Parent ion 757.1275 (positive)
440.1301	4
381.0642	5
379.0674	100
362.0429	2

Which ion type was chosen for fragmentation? [2M+H]+. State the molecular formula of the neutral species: C16H12F2N4O3S. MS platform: Bruker timsTOF Pro 2. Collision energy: 20 eV. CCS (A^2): 245.9.
